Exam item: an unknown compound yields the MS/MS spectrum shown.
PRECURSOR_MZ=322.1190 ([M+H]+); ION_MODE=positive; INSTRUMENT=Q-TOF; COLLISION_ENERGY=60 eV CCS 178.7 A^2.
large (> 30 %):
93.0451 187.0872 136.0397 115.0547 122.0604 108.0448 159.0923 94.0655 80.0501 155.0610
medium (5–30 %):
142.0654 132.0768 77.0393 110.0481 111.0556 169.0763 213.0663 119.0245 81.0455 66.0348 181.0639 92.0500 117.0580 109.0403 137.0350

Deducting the [M+H]+ adduct from the precursor gives 322.1190 - 1.0073 = 321.1117 Da.
Mass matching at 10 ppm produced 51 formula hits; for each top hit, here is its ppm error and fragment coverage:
C18H15N3O3 +1.2 ppm, 100%
C15H16FN3O4 -2.4 ppm, 100%
C13H16ClN7O +3.9 ppm, 100%
C12H16N7O2P +4.4 ppm, 100%
Fragment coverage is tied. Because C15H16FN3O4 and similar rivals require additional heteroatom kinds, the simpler C18H15N3O3 is chosen (+1.2 ppm; RDBE 13).
Major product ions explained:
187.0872 C11H11N2O+, loss of C7H5NO2
159.0923 C10H11N2+, loss of C8H5NO3
136.0397 C7H6NO2+, loss of C11H10N2O
108.0448 C6H6NO+, loss of C12H10N2O2
94.0655 C6H8N+, loss of C12H8N2O3
93.0451 C5H5N2+, loss of C13H11NO3
80.0501 C5H6N+, loss of C13H10N2O3
Which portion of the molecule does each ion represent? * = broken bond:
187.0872 *Nc1ccc(Oc2ccccc2)nc1
136.0397 *C(=O)c1ccc(C)[nH]c1=O
108.0448 *c1ccc(C)[nH]c1=O
93.0451 *Nc1ccc(*)nc1
Note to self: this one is c1cc(C(=O)Nc2ccc(Oc3ccccc3)nc2)c(=O)[nH]c1C, C18H15N3O3.
